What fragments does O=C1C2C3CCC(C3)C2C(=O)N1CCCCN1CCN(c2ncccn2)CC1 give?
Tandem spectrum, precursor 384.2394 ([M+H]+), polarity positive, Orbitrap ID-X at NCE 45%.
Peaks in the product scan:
# Strong (30-100%)
122.0712
# Medium (5-30%)
148.0869 150.1027 166.0864 178.0864 220.1334 263.1753
# Weak (0-5%)
196.0969 384.2397
